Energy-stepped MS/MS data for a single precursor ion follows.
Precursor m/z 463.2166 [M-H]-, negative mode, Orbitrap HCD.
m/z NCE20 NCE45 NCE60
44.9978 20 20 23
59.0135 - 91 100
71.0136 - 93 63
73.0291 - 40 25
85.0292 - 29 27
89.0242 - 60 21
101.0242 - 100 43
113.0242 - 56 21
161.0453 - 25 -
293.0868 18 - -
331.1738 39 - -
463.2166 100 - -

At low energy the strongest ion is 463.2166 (C21H35O11-), but at high energy 59.0135 (C2H3O2-) outgrows it.
Question: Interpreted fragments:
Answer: 331.1738 C16H27O7-; 293.0868 C11H17O9-; 161.0453 C6H9O5-; 113.0242 C5H5O3-; 101.0242 C4H5O3-; 89.0242 C3H5O3-; 85.0292 C4H5O2-; 73.0291 C3H5O2-
Question: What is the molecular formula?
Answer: C21H36O11
Question: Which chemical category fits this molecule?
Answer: Organooxygen compounds / Carbohydrates and carbohydrate conjugates
Question: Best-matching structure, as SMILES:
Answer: CC12CCC(C(OC3OC(COC4OCC(O)(CO)C4O)C(O)C(O)C3O)C1)C(C)(C)O2
